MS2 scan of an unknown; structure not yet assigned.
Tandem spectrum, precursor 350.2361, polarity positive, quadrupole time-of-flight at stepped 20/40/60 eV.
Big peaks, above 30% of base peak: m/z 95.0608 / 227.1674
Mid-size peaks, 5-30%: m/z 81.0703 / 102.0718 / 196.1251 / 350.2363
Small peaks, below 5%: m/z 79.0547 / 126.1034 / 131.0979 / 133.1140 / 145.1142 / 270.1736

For [M+H]+ the neutral molecule weighs 350.2361 - 1.0073 = 349.2288.
Mass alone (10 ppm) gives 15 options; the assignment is C18H28FN5O, error +3.0 ppm, RDBE 7.
Going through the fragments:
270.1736 C12H21FN5O+, loss of C6H8
227.1674 C11H20FN4+, loss of C7H9NO
196.1251 C10H15FN3+, loss of C8H14N2O
102.0718 C5H9FN+, loss of C13H20N4O
95.0608 C5H7N2+, loss of C13H22FN3O
81.0703 C6H9+, loss of C12H20FN5O
79.0547 C6H7+, loss of C12H22FN5O
Substructure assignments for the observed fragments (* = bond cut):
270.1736 *NC(=O)N(C)CC1CC(F)CN1Cc1ccnn1C
227.1674 *N(C)CC1CC(F)CN1Cc1ccnn1C
196.1251 *CC1CC(F)CN1Cc1ccnn1C
95.0608 *Cc1ccnn1C
Spectrum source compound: Cn1nccc1CN1CC(F)CC1CN(C)C(=O)NC1C=CCCC1, C18H28FN5O.
